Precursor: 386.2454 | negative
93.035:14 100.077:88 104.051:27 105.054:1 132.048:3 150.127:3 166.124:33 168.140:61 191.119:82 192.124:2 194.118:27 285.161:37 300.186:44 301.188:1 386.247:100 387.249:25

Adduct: [M-H]-
Candidate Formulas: C14H35ClFN7O2 (+0.5 ppm), C22H33N3O3 (+1.3 ppm), C20H30FN7 (-5.2 ppm); 31 CHNOPSFCl formulas within 10 ppm
Formula: C22H33N3O3
Smiles: CC(C)(C)C(=O)N1CCC(C(=O)Nc2ccc(CN3CCOCC3)cc2)CC1
Name: 1-(2,2-dimethylpropanoyl)-N-{4-[(morpholin-4-yl)methyl]phenyl}piperidine-4-carboxamide
Instrument: Bruker timsTOF Pro 2
Collision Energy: 40 eV
Ccs: 214.4
